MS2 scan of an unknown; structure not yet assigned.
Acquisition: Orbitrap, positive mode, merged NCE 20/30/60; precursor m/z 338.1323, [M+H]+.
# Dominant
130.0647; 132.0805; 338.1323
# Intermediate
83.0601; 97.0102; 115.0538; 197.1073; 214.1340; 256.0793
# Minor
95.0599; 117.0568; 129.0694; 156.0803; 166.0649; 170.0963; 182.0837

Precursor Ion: C19H20N3OS+
Fragments: 132.0805 C9H10N+; 130.0647 C9H8N+; 97.0102 C5H5S+
Formula: C19H19N3OS
Smiles: Cn1cc(C2CN(C(=O)Cc3cccs3)Cc3ccccc32)cn1
